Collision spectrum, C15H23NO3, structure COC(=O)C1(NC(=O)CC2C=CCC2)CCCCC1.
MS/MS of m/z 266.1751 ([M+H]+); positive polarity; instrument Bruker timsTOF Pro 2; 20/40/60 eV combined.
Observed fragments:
picco 65.0385: 3
picco 67.0541: 24
picco 79.0539: 8
picco 81.0699: 25
picco 98.0965: 100
picco 109.0649: 6
picco 126.0911: 3
picco 141.0914: 10
picco 158.1183: 60
picco 206.1547: 23
picco 234.1493: 4
picco 266.1753: 24
CCS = 160.0
